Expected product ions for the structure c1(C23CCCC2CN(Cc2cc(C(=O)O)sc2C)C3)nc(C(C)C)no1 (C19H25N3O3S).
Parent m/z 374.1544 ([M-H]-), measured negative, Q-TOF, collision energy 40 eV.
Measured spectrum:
83.061 (5), 136.076 (10), 176.083 (10), 177.103 (5), 178.098 (48), 179.119 (45), 193.133 (3), 220.145 (36), 288.118 (100), 289.138 (11), 330.167 (15)
CCS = 207.4
